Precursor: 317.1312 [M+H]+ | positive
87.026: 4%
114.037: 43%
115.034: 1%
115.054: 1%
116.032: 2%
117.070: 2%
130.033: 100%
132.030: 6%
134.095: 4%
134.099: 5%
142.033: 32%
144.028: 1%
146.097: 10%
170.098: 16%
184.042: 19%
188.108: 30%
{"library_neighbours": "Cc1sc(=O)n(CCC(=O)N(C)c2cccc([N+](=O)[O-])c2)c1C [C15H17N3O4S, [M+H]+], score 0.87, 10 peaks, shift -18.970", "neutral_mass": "316.1245", "candidate_formulas": "C17H20N2O2S (-2.0 ppm), C12H20F4N2OS (+2.1 ppm), C11H19F3N2O5 (-2.2 ppm), C14H21FN2O3S (-5.6 ppm); 53 CHNOPSFCl formulas within 10 ppm", "formula": "C17H20N2O2S", "precursor_ion": "C17H21N2O2S+", "fragments": "188.108 C12H14NO+; 184.042 C8H10NO2S+; 142.033 C6H8NOS+; 130.033 C5H8NOS+; 114.037 C5H8NS+", "smiles": "Cc1sc(=O)n(CCC(=O)Nc2ccc3c(c2)CCC3)c1C", "name": "N-(2,3-dihydro-1H-inden-5-yl)-3-(4,5-dimethyl-2-oxo-2,3-dihydro-1,3-thiazol-3-yl)propanamide", "instrument": "Bruker timsTOF Pro 2", "collision_energy": "40 eV", "ccs": "177.4"}
